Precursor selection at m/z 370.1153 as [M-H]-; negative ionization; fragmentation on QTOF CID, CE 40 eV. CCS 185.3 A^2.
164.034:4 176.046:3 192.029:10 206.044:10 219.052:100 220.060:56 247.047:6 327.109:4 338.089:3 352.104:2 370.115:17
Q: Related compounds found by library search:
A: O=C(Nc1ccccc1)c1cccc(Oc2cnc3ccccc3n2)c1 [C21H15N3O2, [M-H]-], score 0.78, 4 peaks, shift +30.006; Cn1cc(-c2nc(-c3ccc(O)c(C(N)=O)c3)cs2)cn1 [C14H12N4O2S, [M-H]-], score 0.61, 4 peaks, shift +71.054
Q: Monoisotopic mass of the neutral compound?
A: 371.1230
Q: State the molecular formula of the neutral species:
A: C17H17N5O5
Q: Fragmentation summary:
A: 247.047 C10H7N4O4-, 219.052 C9H7N4O3-, 176.046 C8H6N3O2-
Q: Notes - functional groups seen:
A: amide, methoxy, benzene ring, pyrimidine
Q: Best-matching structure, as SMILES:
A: c12nc(CCC(=O)Nc3ccccc3OC)c(O)nc1n(C)c(=O)[nH]c2=O
